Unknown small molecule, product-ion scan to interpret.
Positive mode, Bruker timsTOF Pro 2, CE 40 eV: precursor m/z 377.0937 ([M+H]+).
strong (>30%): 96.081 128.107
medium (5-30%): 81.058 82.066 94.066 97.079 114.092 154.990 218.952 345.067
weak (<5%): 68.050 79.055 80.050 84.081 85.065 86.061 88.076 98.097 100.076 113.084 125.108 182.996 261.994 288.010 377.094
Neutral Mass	376.0860
Precursor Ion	C15H22ClN2O5S+
Fragments	128.107 C7H14NO+; 114.092 C6H12NO+; 96.081 C6H10N+
Formula	C15H21ClN2O5S
Rdbe	6
Groups	carboxylic acid; methoxy; tertiary amine; sulfonamide; benzene ring; pyrrolidine; aryl chloride
Smiles	COC1CC(CN(C)S(=O)(=O)c2ccc(C(=O)O)c(Cl)c2)N(C)C1
